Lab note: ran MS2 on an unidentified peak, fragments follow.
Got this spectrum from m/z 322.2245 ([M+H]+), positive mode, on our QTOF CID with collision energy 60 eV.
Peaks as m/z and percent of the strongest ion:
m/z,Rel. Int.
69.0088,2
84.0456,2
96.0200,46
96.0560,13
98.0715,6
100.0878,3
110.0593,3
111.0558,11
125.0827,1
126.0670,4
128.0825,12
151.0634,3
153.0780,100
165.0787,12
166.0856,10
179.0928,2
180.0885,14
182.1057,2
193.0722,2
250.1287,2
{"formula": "C16H27N5O2", "smiles": "CCCCC(CC)CC(=O)NCc1nnc2n1CCN(C)C2=O"}
